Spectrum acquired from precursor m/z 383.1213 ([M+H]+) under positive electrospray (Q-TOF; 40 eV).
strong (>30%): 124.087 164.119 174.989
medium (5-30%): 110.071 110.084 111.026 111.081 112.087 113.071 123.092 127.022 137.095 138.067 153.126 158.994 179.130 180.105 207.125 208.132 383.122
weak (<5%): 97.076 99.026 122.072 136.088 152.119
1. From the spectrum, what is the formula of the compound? C16H22N4O3S2
2. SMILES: Cc1cc(N2CCCC(NS(=O)(=O)c3cc(C)c(C)s3)C2=O)n(C)n1
3. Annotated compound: N-[1-(1,3-dimethyl-1H-pyrazol-5-yl)-2-oxopiperidin-3-yl]-4,5-dimethylthiophene-2-sulfonamide
